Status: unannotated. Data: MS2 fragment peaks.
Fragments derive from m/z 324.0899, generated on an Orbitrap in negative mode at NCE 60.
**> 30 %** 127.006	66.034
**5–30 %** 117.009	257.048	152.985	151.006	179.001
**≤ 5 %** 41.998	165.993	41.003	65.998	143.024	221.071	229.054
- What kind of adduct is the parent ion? [M-H]-
- Monoisotopic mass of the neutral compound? 325.0982
- Formula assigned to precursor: C18H15ClN3O-
- Give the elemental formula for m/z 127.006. C5H4ClN2-
- Assigned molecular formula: C18H16ClN3O
- Deduced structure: O=C(Nc1ccc(Cl)nc1)C(Cc1ccccc1)n1cccc1
